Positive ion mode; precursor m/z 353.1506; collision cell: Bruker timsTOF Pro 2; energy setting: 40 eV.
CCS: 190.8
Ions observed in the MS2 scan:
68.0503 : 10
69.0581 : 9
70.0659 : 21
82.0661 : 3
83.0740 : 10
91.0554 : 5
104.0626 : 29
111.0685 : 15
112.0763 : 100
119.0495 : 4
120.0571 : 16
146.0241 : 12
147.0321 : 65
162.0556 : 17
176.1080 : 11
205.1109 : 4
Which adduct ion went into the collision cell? [M+H]+. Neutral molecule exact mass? 352.1423. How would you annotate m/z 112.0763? C6H10NO+. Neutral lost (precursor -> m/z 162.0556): C11H13NO2. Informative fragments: 70.0659 = pyrrolinium (proline/pyrrolidine immonium). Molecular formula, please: C20H20N2O4. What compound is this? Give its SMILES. COc1cc(C#N)ccc1OCC(=O)N1CCC(Oc2ccccc2)C1.
